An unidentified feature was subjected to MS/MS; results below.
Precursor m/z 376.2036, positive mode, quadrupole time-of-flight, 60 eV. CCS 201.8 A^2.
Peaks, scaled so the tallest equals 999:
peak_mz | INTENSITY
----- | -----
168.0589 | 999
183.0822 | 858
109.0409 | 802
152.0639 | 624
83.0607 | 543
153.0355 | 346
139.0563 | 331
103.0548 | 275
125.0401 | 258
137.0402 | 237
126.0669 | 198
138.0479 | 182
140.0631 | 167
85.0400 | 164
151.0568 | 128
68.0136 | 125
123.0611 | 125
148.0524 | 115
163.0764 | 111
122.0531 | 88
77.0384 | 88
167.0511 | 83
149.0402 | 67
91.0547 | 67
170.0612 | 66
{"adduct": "[M+H]+", "neutral_mass": "375.1958", "precursor_ion": "C20H27FN3O3+", "fragments": "183.0822 C10H12FO2+; 153.0355 C8H6FO2+; 83.0607 C4H7N2+", "diagnostic_ions": "77.0384 = phenyl", "formula": "C20H26FN3O3", "rdbe": "9", "groups": "amide, methoxy, benzene ring, pyrazole, aryl fluoride", "smiles": "COc1cc(F)c(C(C)NC(=O)c2cnn(C3CCCC3)c2C)cc1OC", "name": "1-cyclopentyl-N-[1-(2-fluoro-4,5-dimethoxyphenyl)ethyl]-5-methyl-1H-pyrazole-4-carboxamide"}
